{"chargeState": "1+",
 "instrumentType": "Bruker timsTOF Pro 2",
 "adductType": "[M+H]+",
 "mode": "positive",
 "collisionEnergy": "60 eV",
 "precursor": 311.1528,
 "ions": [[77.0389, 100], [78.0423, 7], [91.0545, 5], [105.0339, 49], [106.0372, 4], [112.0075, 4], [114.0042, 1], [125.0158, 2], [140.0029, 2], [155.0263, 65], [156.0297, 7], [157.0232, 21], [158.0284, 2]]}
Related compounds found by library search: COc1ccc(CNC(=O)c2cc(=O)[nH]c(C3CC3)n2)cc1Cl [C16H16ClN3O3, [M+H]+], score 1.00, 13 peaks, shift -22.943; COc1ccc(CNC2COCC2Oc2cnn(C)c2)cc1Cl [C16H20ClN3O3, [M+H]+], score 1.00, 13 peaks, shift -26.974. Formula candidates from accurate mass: C9H23ClN8S (+0.1 ppm), C12H24FN2O4P (-0.8 ppm), C16H23ClN2O2 (+2.3 ppm), C14H28ClO3P (-3.0 ppm), C13H23FO7 (+8.8 ppm); 31 CHNOPSFCl formulas within 10 ppm. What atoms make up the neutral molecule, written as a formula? C16H23ClN2O2. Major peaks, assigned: 155.0263 C8H8ClO+, 112.0075 C6H5Cl+, 105.0339 C7H5O+, 91.0545 C7H7+, 77.0389 C6H5+. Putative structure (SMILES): COc1ccc(CN2CCCC(CNC(C)=O)C2)cc1Cl.
